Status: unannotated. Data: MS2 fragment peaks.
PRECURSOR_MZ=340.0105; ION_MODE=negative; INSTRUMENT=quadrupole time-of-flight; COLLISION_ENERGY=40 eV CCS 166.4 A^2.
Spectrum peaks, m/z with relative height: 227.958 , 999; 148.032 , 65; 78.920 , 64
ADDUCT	[M-H]-
FORMULA	C13H13BrFN3O2
SMILES	O=C(Nc1nc2cc(Br)c(F)cc2[nH]1)C1CCCOC1
